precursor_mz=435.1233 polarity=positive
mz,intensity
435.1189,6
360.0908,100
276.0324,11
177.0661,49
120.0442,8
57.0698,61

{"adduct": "[M+H]+", "formula": "C20H22N2O7S", "fragments": "360.0908 C18H18NO5S+; 276.0324 C13H10NO4S+; 177.0661 C9H9N2O2+; 120.0442 C7H6NO+; 57.0698 C4H9+", "neutral_losses": "C2H5NO2 (glycine) to 360.0908", "diagnostic_ions": "57.0698 = butyl cation", "rdbe": "11", "name": "Sivelestat", "smiles": "CC(C)(C)C(=O)Oc1ccc(S(=O)(=O)Nc2ccccc2C(=O)NCC(=O)O)cc1", "instrument": "Orbitrap ID-X", "collision_energy": "15% (normalized)"}
